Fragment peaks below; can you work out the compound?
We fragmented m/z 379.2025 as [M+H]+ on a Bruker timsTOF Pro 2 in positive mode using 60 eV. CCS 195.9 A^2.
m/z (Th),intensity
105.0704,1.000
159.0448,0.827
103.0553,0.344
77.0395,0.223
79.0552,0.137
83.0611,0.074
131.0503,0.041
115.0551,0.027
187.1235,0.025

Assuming [M+H]+, subtracting the adduct gives 379.2025 - 1.0073 = 378.1952 Da for the neutral.
62 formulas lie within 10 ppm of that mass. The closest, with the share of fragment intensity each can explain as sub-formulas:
C16H26N8OS +0.5 ppm, 100%
C20H27FN2O4 -0.7 ppm, 100%
C23H26N2O3 +2.3 ppm, 100%
C18H27ClN6O +4.6 ppm, 100%
Candidate C23H26N2O3 preferred (+2.3 ppm, RDBE 12); candidates such as C16H26N8OS achieve the same coverage only with more heteroatom kinds.
Assign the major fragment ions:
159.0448 C10H7O2+, loss of C13H20N2O
131.0503 C9H7O+, loss of C14H20N2O2
105.0704 C8H9+, loss of C15H18N2O3
103.0553 C8H7+, loss of C15H20N2O3
83.0611 C4H7N2+, loss of C19H20O3
79.0552 C6H7+, loss of C17H20N2O3
77.0395 C6H5+, loss of C17H22N2O3; phenyl
Q: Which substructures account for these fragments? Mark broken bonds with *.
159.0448 *c1oc2ccccc2c1COC
131.0503 *Cc1c(*)oc2ccccc12
105.0704 *Cc1cccc(C)c1
103.0553 *Cc1cccc(C)c1
Pretty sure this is COCc1c(C(=O)N2CCN(Cc3cccc(C)c3)CC2)oc2ccccc12 - formula checks out as C23H26N2O3.
